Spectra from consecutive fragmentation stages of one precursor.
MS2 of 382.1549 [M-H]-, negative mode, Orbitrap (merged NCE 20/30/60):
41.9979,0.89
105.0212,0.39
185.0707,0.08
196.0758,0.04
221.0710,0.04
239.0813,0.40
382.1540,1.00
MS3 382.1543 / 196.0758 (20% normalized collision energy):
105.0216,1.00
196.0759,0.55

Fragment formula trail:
C24H20N3O2-, minus C11H10N2O gives C13H10NO-
{"formula": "C24H21N3O2", "smiles": "O=C(NCCc1c[nH]c2ccccc12)c1cc2occc2n1Cc1ccccc1"}
